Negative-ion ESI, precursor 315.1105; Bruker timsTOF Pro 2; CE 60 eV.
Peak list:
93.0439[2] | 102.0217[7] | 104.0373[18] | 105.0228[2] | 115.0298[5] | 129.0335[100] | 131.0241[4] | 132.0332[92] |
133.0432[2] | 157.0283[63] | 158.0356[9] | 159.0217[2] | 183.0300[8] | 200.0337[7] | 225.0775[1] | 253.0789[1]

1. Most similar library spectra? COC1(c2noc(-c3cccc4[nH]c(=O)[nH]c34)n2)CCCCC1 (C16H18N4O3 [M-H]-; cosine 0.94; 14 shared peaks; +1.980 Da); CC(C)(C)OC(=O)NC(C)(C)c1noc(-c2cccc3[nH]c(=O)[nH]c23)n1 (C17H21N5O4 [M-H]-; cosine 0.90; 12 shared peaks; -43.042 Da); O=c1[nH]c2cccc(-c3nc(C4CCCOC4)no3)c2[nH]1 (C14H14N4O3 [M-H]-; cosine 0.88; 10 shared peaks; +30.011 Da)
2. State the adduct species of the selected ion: [M-H]-
3. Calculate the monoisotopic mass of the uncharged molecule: 316.1172
4. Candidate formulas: C15H16N4O4 (+2.0 ppm), C11H21FO9 (+2.6 ppm), C18H15F3N2 (-3.0 ppm); 50 CHNOPSFCl formulas within 10 ppm
5. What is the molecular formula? C15H16N4O4
6. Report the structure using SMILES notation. COC1(c2noc(-c3cccc4[nH]c(=O)[nH]c34)n2)CCOCC1
